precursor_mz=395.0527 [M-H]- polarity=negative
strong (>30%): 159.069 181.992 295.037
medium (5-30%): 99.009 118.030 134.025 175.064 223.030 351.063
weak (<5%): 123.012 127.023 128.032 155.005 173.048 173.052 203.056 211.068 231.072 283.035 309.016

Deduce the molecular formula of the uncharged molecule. C17H14F2N2O5S
Identify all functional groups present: carboxylic acid, lactam, aniline nitrogen, sulfonamide, benzene ring, aryl fluoride
Propose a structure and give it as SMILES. O=S(=O)(Nc1ccc(F)cc1F)c1ccc(N2CC(C(=O)O)CC2=O)cc1
Which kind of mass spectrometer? Bruker timsTOF Pro 2
Which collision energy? 40 eV
Collision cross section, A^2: 189.1
